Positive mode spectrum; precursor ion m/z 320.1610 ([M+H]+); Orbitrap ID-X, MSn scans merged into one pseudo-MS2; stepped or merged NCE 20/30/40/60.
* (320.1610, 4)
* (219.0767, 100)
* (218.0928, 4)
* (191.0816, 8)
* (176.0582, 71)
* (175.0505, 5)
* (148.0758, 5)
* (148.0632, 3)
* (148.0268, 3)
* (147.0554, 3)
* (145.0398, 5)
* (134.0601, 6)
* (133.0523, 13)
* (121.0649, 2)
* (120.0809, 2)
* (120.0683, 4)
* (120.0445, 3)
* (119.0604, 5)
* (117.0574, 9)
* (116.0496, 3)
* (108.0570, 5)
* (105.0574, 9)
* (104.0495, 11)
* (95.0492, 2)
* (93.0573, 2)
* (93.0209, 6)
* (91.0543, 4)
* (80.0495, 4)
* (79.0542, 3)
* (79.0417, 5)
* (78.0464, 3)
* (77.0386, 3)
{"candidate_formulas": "C8H23ClFN7O3 (+0.7 ppm), C16H21N3O4 (+1.6 ppm), C9H18F5N7 (-2.1 ppm), C17H17N7 (-2.6 ppm), C10H22N7O3P (+4.9 ppm); 17 CHNOPSFCl formulas within 5 ppm", "formula": "C16H21N3O4", "precursor_ion": "C16H22N3O4+", "fragments": "219.0767 C11H11N2O3+, 176.0582 C9H8N2O2+, 133.0523 C8H7NO+, 117.0574 C8H7N+, 104.0495 C7H6N+", "rdbe": "8", "smiles": "C1CNC(=O)N1c1cc(C(=O)NC2(C)CCOC2)ccc1OC"}
